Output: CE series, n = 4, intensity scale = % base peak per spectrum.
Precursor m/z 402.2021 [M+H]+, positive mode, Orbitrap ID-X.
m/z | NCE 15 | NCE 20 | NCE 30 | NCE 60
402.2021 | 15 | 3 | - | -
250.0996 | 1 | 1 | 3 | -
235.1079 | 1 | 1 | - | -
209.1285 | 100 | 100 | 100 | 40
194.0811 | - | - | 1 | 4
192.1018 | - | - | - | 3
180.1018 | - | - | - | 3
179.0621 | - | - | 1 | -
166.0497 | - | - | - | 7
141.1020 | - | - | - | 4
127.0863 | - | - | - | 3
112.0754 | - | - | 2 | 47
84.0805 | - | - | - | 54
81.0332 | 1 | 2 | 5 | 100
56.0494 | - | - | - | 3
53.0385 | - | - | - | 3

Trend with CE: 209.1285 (C11H17N2O2+) dominant early, 81.0332 (C5H5O+) dominant late.
Note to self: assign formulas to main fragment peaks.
209.1285 C11H17N2O2+; 112.0754 C6H10NO+; 84.0805 C5H10N+; 81.0332 C5H5O+
Which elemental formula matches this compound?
C21H27N3O5
Which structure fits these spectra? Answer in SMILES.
CCOC(=O)c1c(C)[nH]c(C(=O)N2CCCC(C(=O)NCc3ccco3)C2)c1C
Which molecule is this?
ETHYL 5-(3-{[(FURAN-2-YL)METHYL]CARBAMOYL}PIPERIDINE-1-CARBONYL)-2,4-DIMETHYL-1H-PYRROLE-3-CARBOXYLATE
